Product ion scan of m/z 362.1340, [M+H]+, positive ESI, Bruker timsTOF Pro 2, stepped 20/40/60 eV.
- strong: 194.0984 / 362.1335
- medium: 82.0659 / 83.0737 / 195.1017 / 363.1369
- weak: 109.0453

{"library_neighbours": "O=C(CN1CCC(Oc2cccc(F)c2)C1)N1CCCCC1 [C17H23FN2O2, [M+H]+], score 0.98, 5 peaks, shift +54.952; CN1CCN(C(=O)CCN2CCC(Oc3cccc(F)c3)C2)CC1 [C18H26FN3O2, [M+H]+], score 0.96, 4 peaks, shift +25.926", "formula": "C18H20FN3O2S", "precursor_ion": "C18H21FN3O2S+", "fragments": "194.0984 C11H13FNO+; 83.0737 C5H9N+; 82.0659 C5H8N+", "groups": "amide, tertiary amine, benzene ring, pyrrolidine, thiazole, aryl fluoride", "name": "N-{4H,5H,6H-cyclopenta[d][1,3]thiazol-2-yl}-2-[3-(3-fluorophenoxy)pyrrolidin-1-yl]acetamide", "smiles": "O=C(CN1CCC(Oc2cccc(F)c2)C1)Nc1nc2c(s1)CCC2"}
